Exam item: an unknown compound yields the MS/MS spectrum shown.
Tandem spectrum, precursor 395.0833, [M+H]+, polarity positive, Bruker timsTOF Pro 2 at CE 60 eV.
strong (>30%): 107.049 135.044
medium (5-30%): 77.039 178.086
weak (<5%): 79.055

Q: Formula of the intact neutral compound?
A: C18H19ClN2O4S
Q: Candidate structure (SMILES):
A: O=C(O)c1ccc(CN2CCN(S(=O)(=O)c3ccc(Cl)cc3)CC2)cc1
